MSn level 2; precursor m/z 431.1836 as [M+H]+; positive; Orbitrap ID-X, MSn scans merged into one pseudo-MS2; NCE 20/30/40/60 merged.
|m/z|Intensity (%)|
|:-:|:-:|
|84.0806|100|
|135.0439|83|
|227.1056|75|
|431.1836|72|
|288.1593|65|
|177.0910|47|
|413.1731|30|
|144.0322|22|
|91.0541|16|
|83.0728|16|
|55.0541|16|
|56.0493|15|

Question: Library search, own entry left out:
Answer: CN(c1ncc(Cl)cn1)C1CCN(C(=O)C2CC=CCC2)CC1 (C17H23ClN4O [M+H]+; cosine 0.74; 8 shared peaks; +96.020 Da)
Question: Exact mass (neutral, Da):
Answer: 430.1772
Question: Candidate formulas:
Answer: C22H27ClN4O3 (-2.0 ppm), C18H28FN4O5P (-4.2 ppm), C22H32ClFO3S (+4.3 ppm); 85 CHNOPSFCl formulas within 5 ppm
Question: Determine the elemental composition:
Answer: C22H27ClN4O3
Question: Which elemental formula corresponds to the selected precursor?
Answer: C22H28ClN4O3+
Question: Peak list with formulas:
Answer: 227.1056 C10H16ClN4+, 135.0439 C8H7O2+, 84.0806 C5H10N+
Question: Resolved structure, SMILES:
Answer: CN(c1ncc(Cl)cn1)C1CCN(C(=O)COc2cccc3c2OC(C)(C)C3)CC1
